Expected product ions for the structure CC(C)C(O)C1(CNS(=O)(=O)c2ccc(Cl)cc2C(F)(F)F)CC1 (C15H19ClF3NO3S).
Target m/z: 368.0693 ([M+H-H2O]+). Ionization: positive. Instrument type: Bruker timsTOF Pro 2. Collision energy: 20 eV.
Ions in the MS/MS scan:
dominant (over 30%)	271.975 [C8H6ClF3NO2S+],109.102 [C8H13+]
intermediate (5 to 30%)	368.069 [C15H18ClF3NO2S+],312.007 [C11H10ClF3NO2S+],251.969 [C8H5ClF2NO2S+],242.949 [C7H3ClF3O2S+],125.120 [C8H15N+],81.070 [C6H9+],67.054 [C5H7+]
Collision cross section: 168.6
